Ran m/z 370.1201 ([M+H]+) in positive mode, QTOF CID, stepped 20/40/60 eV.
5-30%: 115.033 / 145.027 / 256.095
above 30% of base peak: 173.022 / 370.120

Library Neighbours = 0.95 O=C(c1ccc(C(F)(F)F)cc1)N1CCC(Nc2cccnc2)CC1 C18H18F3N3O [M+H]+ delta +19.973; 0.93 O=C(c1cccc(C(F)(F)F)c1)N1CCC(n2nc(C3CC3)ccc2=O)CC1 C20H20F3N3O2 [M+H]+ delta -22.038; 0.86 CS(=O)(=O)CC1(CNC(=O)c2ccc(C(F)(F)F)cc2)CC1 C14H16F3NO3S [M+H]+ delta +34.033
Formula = C17H18F3N3OS
Precursor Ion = C17H19F3N3OS+
Fragments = 256.095 C13H13F3NO+; 173.022 C8H4F3O+; 145.027 C7H4F3+
Smiles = FC(F)c1cccc(C(=O)N2CCC(Nc3nc(C)cs3)CC2)c1F
